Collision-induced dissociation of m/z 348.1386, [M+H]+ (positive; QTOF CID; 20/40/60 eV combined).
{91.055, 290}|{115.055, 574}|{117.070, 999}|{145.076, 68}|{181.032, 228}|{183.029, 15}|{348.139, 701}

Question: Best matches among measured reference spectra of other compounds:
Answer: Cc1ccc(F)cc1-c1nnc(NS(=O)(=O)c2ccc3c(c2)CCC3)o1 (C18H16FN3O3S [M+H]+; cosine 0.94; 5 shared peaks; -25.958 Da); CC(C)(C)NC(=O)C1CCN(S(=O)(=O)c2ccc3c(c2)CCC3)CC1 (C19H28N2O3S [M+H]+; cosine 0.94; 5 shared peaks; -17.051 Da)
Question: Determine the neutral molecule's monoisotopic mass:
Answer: 347.1304
Question: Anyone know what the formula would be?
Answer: C17H21N3O3S
Question: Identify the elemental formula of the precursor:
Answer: C17H22N3O3S+
Question: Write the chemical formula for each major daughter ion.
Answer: 181.032 C9H9O2S+, 117.070 C9H9+, 115.055 C9H7+, 91.055 C7H7+
Question: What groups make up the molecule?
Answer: sulfonamide; benzene ring
Question: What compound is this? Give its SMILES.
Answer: O=S(=O)(Nc1nnc(CC2CCCC2)o1)c1ccc2c(c1)CCC2
